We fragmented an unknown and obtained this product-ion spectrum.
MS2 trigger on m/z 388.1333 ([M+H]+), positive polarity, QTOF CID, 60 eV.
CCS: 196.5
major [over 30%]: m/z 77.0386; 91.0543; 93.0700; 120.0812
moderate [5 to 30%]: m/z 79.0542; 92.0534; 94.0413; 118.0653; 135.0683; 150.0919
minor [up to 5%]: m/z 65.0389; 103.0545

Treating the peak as [M+H]+ leaves a neutral of 388.1333 - 1.0073 = 387.1260 Da.
Elemental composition C19H21N3O4S (+1.9 ppm, RDBE 11), picked from 125 formulas within 10 ppm.
Interpreting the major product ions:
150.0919 C9H12NO+, loss of C10H10N2O3S
135.0683 C8H9NO+, loss of C11H13N2O3S
120.0812 C8H10N+, loss of C11H12N2O4S
118.0653 C8H8N+, loss of C11H14N2O4S
103.0545 C8H7+, loss of C11H15N3O4S
91.0543 C7H7+, loss of C12H15N3O4S
Rough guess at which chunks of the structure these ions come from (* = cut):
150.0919 *Cc1ncc(C)c(OC)c1C
135.0683 *c1ncc(C)c(OC)c1C
120.0812 *Cc1ncc(C)c(*)c1C
118.0653 *Cc1ncc(C)c(*)c1C
The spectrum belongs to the C19H21N3O4S compound CCOC(=O)c1sc2ncn(Cc3ncc(C)c(OC)c3C)c(=O)c2c1C.
